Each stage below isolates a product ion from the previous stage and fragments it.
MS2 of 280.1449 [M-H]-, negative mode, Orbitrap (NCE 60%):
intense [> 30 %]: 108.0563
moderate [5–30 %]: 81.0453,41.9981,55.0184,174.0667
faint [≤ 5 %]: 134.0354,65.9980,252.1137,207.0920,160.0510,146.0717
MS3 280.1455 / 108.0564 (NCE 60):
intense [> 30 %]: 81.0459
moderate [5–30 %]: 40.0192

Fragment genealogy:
C17H18N3O-, minus C12H12O gives C5H6N3-
Determine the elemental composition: C17H19N3O. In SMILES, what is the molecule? Cc1ncc(NC(=O)C2(Cc3ccccc3)CCC2)cn1.
